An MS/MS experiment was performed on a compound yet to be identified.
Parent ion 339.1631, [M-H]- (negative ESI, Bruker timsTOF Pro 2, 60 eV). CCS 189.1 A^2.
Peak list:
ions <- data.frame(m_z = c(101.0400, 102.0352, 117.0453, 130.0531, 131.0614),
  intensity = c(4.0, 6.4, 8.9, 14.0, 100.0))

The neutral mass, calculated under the [M-H]- assumption, is 339.1631 + 1.0073 = 340.1704 Da.
Taking C19H21FN4O from the 43 candidates at 10 ppm (+1.3 ppm error, RDBE 11).
Fragment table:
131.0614 C8H7N2-, loss of C11H13FN2O
130.0531 C8H6N2-, loss of C11H14FN2O
117.0453 C7H5N2-, loss of C12H15FN2O
102.0352 C7H4N-, loss of C12H16FN3O
101.0400 C8H5-, loss of C11H15FN4O
For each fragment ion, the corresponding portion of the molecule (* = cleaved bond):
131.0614 *Cc1n[nH]c2ccccc12
130.0531 *Cc1n[nH]c2ccccc12
117.0453 *c1n[nH]c2ccccc12
Answer: C19H21FN4O, CN(C)Cc1ccc(CNC(=O)Cc2n[nH]c3ccccc23)cc1F
